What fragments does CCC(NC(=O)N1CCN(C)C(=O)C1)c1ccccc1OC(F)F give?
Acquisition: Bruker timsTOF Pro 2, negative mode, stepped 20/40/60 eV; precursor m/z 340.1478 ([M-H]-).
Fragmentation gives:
Mass      RA [%]
-------------------
340.148   16
290.151   100
273.124   6
176.072   7
166.062   3
160.077   3
156.077   7
139.051   3
133.066   9
113.071   2
93.035    7
Collision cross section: 177.2
